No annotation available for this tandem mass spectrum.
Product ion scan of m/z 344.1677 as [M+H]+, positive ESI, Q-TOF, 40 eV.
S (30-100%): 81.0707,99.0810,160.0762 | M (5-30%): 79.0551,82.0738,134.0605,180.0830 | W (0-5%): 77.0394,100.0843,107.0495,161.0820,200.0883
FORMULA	C17H23F2NO4
SMILES	Cc1cccc(OC(F)F)c1NC(=O)C(C)OCC1CCCCO1
NAME	N-[2-(difluoromethoxy)-6-methylphenyl]-2-[(oxan-2-yl)methoxy]propanamide
